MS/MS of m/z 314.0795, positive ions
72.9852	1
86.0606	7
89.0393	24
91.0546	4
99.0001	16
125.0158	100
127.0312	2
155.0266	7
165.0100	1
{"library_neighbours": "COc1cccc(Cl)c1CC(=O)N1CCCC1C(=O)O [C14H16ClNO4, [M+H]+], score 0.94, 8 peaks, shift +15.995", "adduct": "[M+H]+", "candidate_formulas": "C14H16ClNO5 (+1.7 ppm), C8H11F4N7S (-3.4 ppm), C21H9F2N (+6.1 ppm), C12H13ClFN5O2 (-6.3 ppm), C9H13F6NO4 (-8.5 ppm); 60 CHNOPSFCl formulas within 10 ppm", "formula": "C14H16ClNO5", "fragments": "125.0158 C7H6Cl+, 99.0001 C5H4Cl+, 89.0393 C7H5+", "name": "4-[2-(5-chloro-2-methoxyphenyl)acetyl]morpholine-2-carboxylic acid", "smiles": "COc1ccc(Cl)cc1CC(=O)N1CCOC(C(=O)O)C1", "instrument": "Bruker timsTOF Pro 2", "collision_energy": "60 eV", "ccs": "167.0"}
